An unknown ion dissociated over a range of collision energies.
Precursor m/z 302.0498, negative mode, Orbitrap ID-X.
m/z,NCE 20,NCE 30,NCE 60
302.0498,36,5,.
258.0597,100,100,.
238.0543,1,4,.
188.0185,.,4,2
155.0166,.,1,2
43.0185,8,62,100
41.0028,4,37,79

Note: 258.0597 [C11H13FNO3S-] is the top peak at low CE, replaced by 43.0185 [C2H3O-] once the energy is high.
Adduct	[M-H]-
Formula	C12H14FNO5S
Smiles	Cc1cccc(S(=O)(=O)N2CCOC(C(=O)O)C2)c1F
